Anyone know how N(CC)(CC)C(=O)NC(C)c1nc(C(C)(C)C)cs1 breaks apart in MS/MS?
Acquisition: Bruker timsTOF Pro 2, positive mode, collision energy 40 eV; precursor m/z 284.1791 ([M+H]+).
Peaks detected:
big peaks (over 30%): 168.0846
mid-size peaks (5 to 30%): 152.0536	153.0613
small peaks (up to 5%): 100.0764
Collision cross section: 166.2
